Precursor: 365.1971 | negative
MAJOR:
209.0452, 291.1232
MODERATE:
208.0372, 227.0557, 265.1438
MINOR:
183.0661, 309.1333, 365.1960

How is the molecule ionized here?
[M-H]-
Possible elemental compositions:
C21H26N4O2 (-3.3 ppm), C19H25F3N4 (+3.4 ppm), C13H27FN6O5 (+4.6 ppm); 22 CHNOPSFCl formulas within 5 ppm
Which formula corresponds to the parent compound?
C21H26N4O2
Which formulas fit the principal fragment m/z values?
291.1232 C17H15N4O-, 265.1438 C16H17N4-, 227.0557 C11H7N4O2-, 209.0452 C11H5N4O-, 208.0372 C11H4N4O-
How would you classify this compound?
Diazanaphthalenes / Benzodiazines
Identify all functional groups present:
ester; benzene ring
Canonical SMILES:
O=C(OC(C)CC)c1c(N)n(C2CCCCC2)c2nc3ccccc3nc12
What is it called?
butan-2-yl 2-amino-1-cyclohexylpyrrolo[3,2-b]quinoxaline-3-carboxylate
Which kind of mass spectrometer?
Orbitrap ID-X
Which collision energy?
45% (normalized)
